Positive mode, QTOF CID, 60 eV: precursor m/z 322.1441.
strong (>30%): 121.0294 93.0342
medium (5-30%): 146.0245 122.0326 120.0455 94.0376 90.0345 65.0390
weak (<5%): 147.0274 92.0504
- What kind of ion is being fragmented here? [M+H-NH3]+
- Determine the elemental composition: C20H22N2O3
- Formula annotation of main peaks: 121.0294 C7H5O2+; 93.0342 C6H5O+; 90.0345 C6H4N+
- Index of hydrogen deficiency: 11
- Report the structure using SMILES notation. NC(=O)c1ccccc1NC(=O)c1cccc(OC2CCCCC2)c1
